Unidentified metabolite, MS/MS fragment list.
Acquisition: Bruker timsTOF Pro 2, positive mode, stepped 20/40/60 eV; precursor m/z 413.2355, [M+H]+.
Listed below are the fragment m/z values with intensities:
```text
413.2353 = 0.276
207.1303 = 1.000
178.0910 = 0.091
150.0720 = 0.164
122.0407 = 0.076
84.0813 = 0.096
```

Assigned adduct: [M+H]+. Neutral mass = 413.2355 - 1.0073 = 412.2282 Da.
Within 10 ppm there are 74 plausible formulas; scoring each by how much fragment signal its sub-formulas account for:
C16H29FN10S +0.2 ppm, 100%
C20H30F2N4O3 -0.9 ppm, 100%
C23H29FN4O2 +1.9 ppm, 100%
C18H30ClFN8 +3.9 ppm, 100%
The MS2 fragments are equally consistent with C23H29FN4O2 and with C16H29FN10S; C23H29FN4O2 is the formula (+1.9 ppm, RDBE 11).
Formulas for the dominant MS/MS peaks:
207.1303 C12H16FN2+, loss of C11H14N2O2
178.0910 C10H11FN2+, loss of C13H19N2O2
150.0720 C9H9FN+, loss of C14H21N3O2
122.0407 C7H5FN+, loss of C16H25N3O2
84.0813 C5H10N+, loss of C18H20FN3O2
All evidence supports C23H29FN4O2 with the connectivity c1(NC(=O)CN(C)C(=O)C(C)N2CCN(c3ccc(F)cc3)CC2)ccc(C)cc1.
